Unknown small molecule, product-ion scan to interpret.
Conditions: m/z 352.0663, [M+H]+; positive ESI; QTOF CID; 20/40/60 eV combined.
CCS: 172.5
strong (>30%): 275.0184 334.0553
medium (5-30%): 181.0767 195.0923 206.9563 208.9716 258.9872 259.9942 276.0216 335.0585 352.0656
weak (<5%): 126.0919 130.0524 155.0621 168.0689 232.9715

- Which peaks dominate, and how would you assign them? 334.0553 C15H17BrN3O+; 275.0184 C13H12BrN2+; 259.9942 C12H9BrN2+; 258.9872 C12H8BrN2+; 208.9716 C8H6BrN2+; 206.9563 C8H4BrN2+; 195.0923 C13H11N2+; 181.0767 C12H9N2+
- Elemental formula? C15H18BrN3O2
- Index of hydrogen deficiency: 8
- Propose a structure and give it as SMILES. C1N(c2ccc(C#N)cc2Br)CCCC1(O)CC(=O)NC
